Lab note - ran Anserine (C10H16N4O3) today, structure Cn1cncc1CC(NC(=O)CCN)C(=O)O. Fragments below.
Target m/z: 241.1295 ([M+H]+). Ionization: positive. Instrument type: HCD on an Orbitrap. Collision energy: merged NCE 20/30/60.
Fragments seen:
68.0492 | 16
95.0602 | 18
96.0680 | 52
97.0758 | 14
109.0759 | 77
124.0869 | 8
126.1025 | 33
150.1027 | 6
153.0659 | 19
168.1134 | 9
170.0926 | 49
180.1135 | 8
197.1401 | 12
224.1036 | 10
241.1302 | 100
